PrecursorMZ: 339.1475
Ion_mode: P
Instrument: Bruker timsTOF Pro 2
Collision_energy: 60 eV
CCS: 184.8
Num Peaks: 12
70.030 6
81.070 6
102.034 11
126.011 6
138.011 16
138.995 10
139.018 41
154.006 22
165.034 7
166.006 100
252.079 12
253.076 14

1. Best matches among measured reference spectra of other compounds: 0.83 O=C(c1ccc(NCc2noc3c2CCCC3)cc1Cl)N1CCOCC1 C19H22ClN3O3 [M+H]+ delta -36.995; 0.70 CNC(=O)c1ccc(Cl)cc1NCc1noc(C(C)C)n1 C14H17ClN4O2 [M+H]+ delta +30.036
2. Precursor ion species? [M+H]+
3. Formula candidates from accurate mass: C16H15FN8 (-0.4 ppm), C17H23ClN2O3 (+1.5 ppm), C13H21F3N4OS (+4.2 ppm); 54 CHNOPSFCl formulas within 10 ppm
4. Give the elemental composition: C17H23ClN2O3
5. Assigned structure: O=C(c1ccc(NCCC2CCCO2)cc1Cl)N1CCOCC1
6. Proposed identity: 3-chloro-4-(morpholine-4-carbonyl)-N-[2-(oxolan-2-yl)ethyl]aniline
